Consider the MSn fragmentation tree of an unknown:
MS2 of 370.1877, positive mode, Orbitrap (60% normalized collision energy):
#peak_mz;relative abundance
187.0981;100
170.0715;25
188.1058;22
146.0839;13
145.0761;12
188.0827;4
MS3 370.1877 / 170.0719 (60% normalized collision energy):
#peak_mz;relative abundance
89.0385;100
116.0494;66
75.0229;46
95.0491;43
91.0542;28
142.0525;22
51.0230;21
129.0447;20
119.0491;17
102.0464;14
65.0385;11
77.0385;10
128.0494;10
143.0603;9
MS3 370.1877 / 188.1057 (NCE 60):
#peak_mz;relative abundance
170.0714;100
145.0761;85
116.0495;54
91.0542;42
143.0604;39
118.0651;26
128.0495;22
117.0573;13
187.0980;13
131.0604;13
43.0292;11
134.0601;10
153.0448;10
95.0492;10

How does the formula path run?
C19H24N5O3+, minus C9H16N2O3 gives C10H8N3+
C19H24N5O3+, minus C9H12NO3 gives C10H12N4+
Q: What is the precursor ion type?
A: [M+H]+
Q: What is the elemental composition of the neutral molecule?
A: C19H23N5O3
Q: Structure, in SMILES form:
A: COc1cc(NCc2ccc3nc(N)nc(N)c3c2C)cc(OC)c1OC
Q: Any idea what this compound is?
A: trimetrexate
